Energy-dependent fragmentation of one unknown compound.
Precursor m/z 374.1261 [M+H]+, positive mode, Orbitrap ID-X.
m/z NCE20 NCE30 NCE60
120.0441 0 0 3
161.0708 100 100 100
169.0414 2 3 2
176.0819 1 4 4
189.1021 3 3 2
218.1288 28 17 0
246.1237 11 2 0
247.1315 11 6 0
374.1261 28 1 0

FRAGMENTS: 246.1237 C13H16N3O2+; 218.1288 C12H16N3O+; 161.0708 C9H9N2O+
FORMULA: C19H20ClN3O3
SMILES: Cn1nc(CNC(=O)C(C)(C)Oc2ccc(Cl)cc2)cc1-c1ccco1
